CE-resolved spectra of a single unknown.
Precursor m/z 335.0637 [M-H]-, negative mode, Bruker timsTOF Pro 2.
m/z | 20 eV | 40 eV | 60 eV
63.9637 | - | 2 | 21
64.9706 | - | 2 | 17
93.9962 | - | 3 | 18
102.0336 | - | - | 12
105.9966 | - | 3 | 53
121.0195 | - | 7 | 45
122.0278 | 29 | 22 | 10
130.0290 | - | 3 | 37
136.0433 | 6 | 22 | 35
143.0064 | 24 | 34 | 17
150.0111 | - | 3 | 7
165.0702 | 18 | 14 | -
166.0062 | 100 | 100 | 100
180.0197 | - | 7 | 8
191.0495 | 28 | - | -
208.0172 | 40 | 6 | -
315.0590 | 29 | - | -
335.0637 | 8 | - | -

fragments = 315.0590 C13H16ClN2O3S-, 191.0495 C6H11N2O3S-, 166.0062 C8H5ClNO-, 165.0702 C5H13N2O2S-, 143.0064 C7H5ClF-, 136.0433 C4H10NO2S-, 130.0290 C8H4NO-, 122.0278 C3H8NO2S-
formula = C13H18ClFN2O3S
smiles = CC(C)NS(=O)(=O)CCNC(=O)Cc1c(F)cccc1Cl
